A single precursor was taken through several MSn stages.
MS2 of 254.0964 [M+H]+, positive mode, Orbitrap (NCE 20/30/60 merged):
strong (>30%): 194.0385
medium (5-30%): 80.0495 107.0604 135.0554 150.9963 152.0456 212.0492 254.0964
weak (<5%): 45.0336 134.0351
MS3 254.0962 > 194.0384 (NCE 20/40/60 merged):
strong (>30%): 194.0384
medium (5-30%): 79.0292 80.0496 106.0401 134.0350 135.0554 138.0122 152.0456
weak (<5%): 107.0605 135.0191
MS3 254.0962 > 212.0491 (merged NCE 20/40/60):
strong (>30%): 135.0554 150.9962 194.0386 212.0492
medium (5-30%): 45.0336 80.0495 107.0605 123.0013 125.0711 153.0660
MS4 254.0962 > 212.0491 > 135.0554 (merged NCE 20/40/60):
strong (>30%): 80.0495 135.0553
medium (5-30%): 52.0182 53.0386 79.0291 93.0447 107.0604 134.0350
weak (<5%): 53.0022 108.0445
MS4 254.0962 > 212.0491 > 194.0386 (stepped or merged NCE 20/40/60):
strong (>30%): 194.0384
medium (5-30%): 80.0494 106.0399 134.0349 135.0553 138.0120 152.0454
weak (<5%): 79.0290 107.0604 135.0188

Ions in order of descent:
C11H16N3O2S+ -(C3H8O)-> C8H8N3OS+
C11H16N3O2S+ -(C3H6)-> C8H10N3O2S+ -(H2O)-> C8H8N3OS+
{"formula": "C11H15N3O2S", "name": "Verdiperstat", "smiles": "CC(C)OCCn1c(=S)[nH]c(=O)c2[nH]ccc21"}
